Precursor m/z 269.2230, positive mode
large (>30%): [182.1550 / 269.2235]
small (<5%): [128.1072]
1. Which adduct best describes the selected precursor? [M+H]+
2. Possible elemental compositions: C15H28N2O2 (+2.4 ppm), C8H25FN8O (+8.2 ppm)
3. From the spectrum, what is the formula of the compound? C15H28N2O2
4. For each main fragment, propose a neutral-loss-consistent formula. 182.1550 C11H20NO+
5. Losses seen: C4H9NO (morpholine) to 182.1550
6. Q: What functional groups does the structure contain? amide, tertiary amine, morpholine
7. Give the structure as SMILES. C1CCC1C(C)(C)C(=O)NC(C)CN1CCOCC1
8. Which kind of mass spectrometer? Bruker timsTOF Pro 2
9. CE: 20 eV
10. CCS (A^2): 165.5
